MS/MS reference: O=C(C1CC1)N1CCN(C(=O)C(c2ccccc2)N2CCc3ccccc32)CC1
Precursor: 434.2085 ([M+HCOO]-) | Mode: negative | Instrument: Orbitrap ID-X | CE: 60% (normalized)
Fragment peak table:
44.998 : 100 | 208.076 : 11 | 232.076 : 4 | 233.079 : 5
